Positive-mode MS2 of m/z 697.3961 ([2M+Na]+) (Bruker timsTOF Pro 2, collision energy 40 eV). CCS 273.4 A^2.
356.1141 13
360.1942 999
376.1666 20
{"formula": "C22H27NO2", "precursor_ion": "C44H54N2NaO4+", "fragments": "360.1942 C22H27NNaO2+"}
